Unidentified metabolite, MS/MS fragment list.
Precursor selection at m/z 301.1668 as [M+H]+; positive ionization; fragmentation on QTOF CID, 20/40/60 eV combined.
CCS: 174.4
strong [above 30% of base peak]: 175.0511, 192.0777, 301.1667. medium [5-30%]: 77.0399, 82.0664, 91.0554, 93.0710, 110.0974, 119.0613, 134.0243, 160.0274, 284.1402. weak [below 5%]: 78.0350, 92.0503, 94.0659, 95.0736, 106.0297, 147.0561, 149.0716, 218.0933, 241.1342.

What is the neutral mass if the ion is [M+H]+? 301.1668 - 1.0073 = 300.1595 Da.
Formula: C16H20N4O2, +3.0 ppm, RDBE 9 (one of 25 candidates at 10 ppm).
Fragment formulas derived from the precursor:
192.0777 C9H10N3O2+, loss of C7H11N
175.0511 C9H7N2O2+, loss of C7H14N2
134.0243 C7H4NO2+, loss of C9H17N3
119.0613 C7H7N2+, loss of C9H14N2O2
110.0974 C7H12N+, loss of C9H9N3O2
Bond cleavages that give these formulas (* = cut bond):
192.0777 *NC(=O)c1occc1-c1cnn(C)c1
175.0511 *C(=O)c1occc1-c1cnn(C)c1
110.0974 *C1CC(N)C12CCC2
Verdict: Cn1cc(-c2ccoc2C(=O)NC2CC(N)C23CCC3)cn1 (formula C16H20N4O2).
